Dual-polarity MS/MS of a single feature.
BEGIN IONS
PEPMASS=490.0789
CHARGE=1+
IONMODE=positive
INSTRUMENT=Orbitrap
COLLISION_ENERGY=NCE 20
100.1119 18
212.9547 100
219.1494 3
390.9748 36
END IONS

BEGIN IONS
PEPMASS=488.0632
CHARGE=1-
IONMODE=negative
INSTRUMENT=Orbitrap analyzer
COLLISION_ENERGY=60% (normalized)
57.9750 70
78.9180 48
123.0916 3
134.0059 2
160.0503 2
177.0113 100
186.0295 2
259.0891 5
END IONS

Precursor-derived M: 489.0716 from 490.0789 as [M+H]+; 489.0705 from 488.0632 as [M-H]-.
FORMULA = C22H24BrN3O3S
FRAGMENTS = from the [M-H]- precursor, 177.0113 C8H5N2OS-, 78.9180 Br-, 57.9750 CNS-
NAME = 3-bromo-N-[[2-(cyclohexylcarbamoyl)phenyl]carbamothioyl]-4-methoxybenzamide
SMILES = COc1ccc(C(=O)NC(=S)Nc2ccccc2C(=O)NC2CCCCC2)cc1Br
